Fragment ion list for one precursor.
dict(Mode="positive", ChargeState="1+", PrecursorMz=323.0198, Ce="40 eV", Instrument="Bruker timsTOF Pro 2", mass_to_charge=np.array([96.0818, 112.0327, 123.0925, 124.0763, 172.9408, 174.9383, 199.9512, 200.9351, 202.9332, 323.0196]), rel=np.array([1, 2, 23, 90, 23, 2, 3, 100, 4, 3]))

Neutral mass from [M+H]+: 323.0198 - 1.0073 = 322.0125 Da.
The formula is C14H12BrFN2O (+2.5 ppm, RDBE 9).
With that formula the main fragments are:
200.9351 C7H3BrFO+, loss of C7H10N2
199.9512 C7H4BrFN+, loss of C7H9NO
172.9408 C6H3BrF+, loss of C8H10N2O
Pretty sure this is Cc1cc(NC(=O)c2cc(F)ccc2Br)cc(C)n1 - formula checks out as C14H12BrFN2O.
